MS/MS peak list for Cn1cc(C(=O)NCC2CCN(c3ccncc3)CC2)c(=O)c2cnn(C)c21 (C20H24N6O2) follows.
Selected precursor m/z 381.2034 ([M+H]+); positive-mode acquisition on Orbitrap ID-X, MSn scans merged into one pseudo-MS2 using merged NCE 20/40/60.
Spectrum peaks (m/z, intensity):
{66.0337, 10} <C4H4N+>
{93.0446, 9} <C5H5N2+>
{107.0603, 11} <C6H7N2+>
{121.0759, 8} <C7H9N2+>
{134.0712, 5} <C7H8N3+>
{149.0345, 19}
{162.0661, 12} <C8H8N3O+>
{175.1230, 24} <C11H15N2+>
{190.0610, 25} <C9H8N3O2+>
{208.0717, 100}
{218.1289, 8} <C12H16N3O+>
{381.2028, 58} <C20H25N6O2+>
